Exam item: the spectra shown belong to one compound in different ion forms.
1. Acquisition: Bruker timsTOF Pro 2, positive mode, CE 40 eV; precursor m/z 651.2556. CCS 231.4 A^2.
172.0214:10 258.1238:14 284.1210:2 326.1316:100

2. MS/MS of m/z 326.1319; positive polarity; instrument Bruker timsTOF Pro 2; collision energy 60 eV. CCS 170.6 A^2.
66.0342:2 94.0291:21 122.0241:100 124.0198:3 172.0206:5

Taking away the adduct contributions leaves 325.1242 from 651.2556 as [2M+H]+, 325.1246 from 326.1319 as [M+H]+.
formula: C15H17F2N3O3
fragments: from the [M+H]+ precursor, 172.0206 C7H4F2NO2+; 122.0241 C6H4NO2+; 94.0291 C5H4NO+
smiles: CC(=O)N1CC2CN(C(=O)c3ccc(OC(F)F)nc3)CC2C1
